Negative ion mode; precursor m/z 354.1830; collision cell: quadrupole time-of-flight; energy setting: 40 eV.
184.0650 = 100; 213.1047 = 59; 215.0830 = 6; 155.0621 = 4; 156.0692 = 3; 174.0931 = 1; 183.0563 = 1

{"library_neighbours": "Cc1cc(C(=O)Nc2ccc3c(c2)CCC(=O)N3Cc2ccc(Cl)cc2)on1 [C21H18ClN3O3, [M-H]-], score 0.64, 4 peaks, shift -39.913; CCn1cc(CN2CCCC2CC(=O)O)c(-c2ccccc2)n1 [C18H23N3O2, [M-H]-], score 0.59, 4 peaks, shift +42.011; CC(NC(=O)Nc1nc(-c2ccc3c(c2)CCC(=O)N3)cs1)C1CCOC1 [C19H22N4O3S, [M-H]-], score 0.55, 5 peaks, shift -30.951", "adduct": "[M-H]-", "neutral_mass": "355.1896", "candidate_formulas": "C20H25N3O3 (+1.9 ppm), C18H30NO4P (-2.7 ppm), C17H26F5NO (-9.0 ppm); 44 CHNOPSFCl formulas within 10 ppm", "formula": "C20H25N3O3", "fragments": "215.0830 C12H11N2O2-, 213.1047 C13H13N2O-, 184.0650 C11H8N2O-, 155.0621 C10H7N2-", "smiles": "CCC(CC)c1cc(C(=O)Nc2ccc3c(c2)CCC(=O)N3CC)on1"}
